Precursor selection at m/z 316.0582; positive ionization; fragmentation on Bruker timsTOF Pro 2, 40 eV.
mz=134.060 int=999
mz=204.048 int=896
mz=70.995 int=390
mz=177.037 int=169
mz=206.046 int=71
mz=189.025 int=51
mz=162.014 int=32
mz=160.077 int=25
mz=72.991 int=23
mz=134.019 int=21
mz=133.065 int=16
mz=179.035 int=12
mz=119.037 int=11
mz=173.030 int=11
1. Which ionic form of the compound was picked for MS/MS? [M+H]+
2. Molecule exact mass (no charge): 315.0500
3. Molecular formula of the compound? C15H13N3OS2
4. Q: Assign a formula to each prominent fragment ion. 204.048 C11H10NOS+, 189.025 C10H7NOS+
5. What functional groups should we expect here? methoxy, thioether, benzene ring, thiazole
6. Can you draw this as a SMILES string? COc1ccc(-c2nc(CSc3cnccn3)cs2)cc1
